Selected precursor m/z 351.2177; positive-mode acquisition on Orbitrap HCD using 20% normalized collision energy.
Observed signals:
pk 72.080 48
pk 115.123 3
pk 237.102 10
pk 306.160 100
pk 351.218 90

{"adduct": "[M+H]+", "formula": "C21H26N4O", "rdbe": "11", "groups": "methoxy; tertiary amine; benzene ring; pyrimidine", "smiles": "CCN(CCN(C)C)c1nc(-c2ccc(OC)cc2)nc2ccccc12", "name": "N-[2-(DIMETHYLAMINO)ETHYL]-N-ETHYL-2-(4-METHOXYPHENYL)QUINAZOLIN-4-AMINE"}
